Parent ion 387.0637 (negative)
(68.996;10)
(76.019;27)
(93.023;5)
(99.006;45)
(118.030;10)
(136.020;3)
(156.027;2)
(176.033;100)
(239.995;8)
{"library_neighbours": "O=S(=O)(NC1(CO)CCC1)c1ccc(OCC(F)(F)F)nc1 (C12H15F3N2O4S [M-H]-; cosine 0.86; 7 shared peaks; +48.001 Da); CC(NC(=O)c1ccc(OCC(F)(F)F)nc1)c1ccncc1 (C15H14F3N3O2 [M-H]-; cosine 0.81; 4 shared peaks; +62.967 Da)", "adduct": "[M-H]-", "formula": "C16H15F3N2O4S", "precursor_ion": "C16H14F3N2O4S-", "fragments": "176.033 C7H5F3NO-, 118.030 C7H4NO-, 99.006 C2H2F3O-, 76.019 C5H2N-, 68.996 CF3-", "name": "N-(3,4-dihydro-2H-1-benzopyran-4-yl)-6-(2,2,2-trifluoroethoxy)pyridine-3-sulfonamide", "smiles": "O=S(=O)(NC1CCOc2ccccc21)c1ccc(OCC(F)(F)F)nc1", "instrument": "Bruker timsTOF Pro 2", "collision_energy": "60 eV", "ccs": "184.6"}
